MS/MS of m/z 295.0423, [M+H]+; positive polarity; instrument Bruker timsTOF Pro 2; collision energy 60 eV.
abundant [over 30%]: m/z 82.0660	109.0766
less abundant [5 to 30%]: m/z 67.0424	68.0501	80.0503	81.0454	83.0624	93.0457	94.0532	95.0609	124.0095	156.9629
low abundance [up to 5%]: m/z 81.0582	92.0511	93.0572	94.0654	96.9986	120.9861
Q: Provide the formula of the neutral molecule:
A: C12H11ClN4OS
Q: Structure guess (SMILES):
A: CC(c1cnn(C)c1)c1nc(-c2ccsc2Cl)no1
Q: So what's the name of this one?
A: 3-(2-chlorothiophen-3-yl)-5-[1-(1-methyl-1H-pyrazol-4-yl)ethyl]-1,2,4-oxadiazole
